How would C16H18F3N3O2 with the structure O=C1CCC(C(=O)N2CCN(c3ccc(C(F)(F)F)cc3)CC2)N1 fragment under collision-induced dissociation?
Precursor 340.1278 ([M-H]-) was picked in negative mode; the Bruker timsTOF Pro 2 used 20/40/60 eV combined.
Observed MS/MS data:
> 340.1282 1.000 "C16H17F3N3O2-"
> 312.1313 0.219 "C15H17F3N3O-"
> 271.0698 0.174 "C12H10F3N2O2-"
> 229.0931 0.074
> 200.0698 0.267 "C10H9F3N-"
> 180.0663 0.079
> 180.0627 0.146 "C10H8F2N-"
> 160.0565 0.089 "C10H7FN-"
> 160.0374 0.374 "C7H5F3N-"
> 153.0702 0.044
> 153.0660 0.086 "C7H9N2O2-"
> 113.0376 0.023 "C4H5N2O2-"
> 108.0485 0.025
> 94.0271 0.025
> 82.0299 0.081 "C4H4NO-"
